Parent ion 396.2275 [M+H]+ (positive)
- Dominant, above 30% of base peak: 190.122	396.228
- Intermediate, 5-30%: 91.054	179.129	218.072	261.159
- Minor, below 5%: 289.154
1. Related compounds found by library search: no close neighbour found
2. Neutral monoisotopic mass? 395.2209
3. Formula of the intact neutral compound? C23H29N3O3
4. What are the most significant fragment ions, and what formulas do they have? 289.154 C16H21N2O3+; 261.159 C15H21N2O2+; 190.122 C12H16NO+; 91.054 C7H7+
5. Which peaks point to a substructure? 91.054 = benzyl/tropylium
6. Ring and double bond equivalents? 11
7. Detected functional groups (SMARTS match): amide; alcohol; tertiary amine; benzene ring; piperidine
8. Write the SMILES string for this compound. CC(NC(=O)C(c1ccccc1)N1CCC(O)CC1)C(=O)NCc1ccccc1
9. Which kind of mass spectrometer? Orbitrap ID-X
10. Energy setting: NCE 20%
